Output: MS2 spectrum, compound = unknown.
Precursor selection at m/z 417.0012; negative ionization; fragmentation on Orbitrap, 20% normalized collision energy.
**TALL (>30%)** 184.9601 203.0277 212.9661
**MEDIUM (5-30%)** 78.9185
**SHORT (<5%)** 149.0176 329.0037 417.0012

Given [M-H]-, one obtains M = 417.0012 + 1.0073 = 418.0085 Da.
The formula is C17H15BrN4O2S (-3.4 ppm, RDBE 12).
Can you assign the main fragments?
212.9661 C7H6BrN2O-, loss of C10H8N2OS
203.0277 C10H7N2OS-, loss of C7H7BrN2O
78.9185 Br-, loss of C17H14N4O2S; bromide
Assigned: KH7 / C17H15BrN4O2S / CC(Sc1nc2ccccc2[nH]1)C(=O)NN=Cc1cc(Br)ccc1O
